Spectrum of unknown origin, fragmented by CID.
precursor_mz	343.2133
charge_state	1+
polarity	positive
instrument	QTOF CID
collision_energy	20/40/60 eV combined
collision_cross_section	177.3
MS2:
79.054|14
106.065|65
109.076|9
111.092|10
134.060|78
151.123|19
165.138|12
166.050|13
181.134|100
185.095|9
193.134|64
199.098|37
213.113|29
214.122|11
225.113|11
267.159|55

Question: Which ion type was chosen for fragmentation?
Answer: [M+H]+
Question: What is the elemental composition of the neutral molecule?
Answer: C19H26N4O2
Question: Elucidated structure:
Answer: Cc1nn(C)c(C)c1C1OCCC1CNC(=O)c1cc[nH]c1C1CC1
